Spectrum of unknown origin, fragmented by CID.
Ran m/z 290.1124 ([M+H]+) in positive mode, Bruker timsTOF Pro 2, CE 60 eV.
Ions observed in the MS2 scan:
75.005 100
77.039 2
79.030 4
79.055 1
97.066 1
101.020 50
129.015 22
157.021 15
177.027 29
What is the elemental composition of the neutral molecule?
C14H15N3O4
Resolved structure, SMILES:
Cc1nc(C(C)(C)NC(=O)c2ccc(C(=O)O)cc2)no1
